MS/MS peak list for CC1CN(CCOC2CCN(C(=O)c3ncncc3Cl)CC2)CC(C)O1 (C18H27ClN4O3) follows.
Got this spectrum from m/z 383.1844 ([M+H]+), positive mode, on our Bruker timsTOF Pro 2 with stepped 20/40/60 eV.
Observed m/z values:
* 82.0654:0.031 (C5H8N+)
* 83.0728:0.025 (C5H9N+)
* 84.0808:0.103 (C5H10N+)
* 85.9793:0.078
* 98.0969:0.029 (C6H12N+)
* 102.0917:0.025 (C5H12NO+)
* 110.0604:0.094 (C6H8NO+)
* 112.9907:0.301 (C4H2ClN2+)
* 124.1128:0.032 (C8H14N+)
* 140.9857:0.145 (C5H2ClN2O+)
* 142.1233:0.432 (C8H16NO+)
* 160.1338:0.051 (C8H18NO2+)
* 170.0119:0.144 (C6H5ClN3O+)
* 224.0590:0.099 (C10H11ClN3O+)
* 383.1851:1.000 (C18H28ClN4O3+)
Ion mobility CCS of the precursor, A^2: 183.0
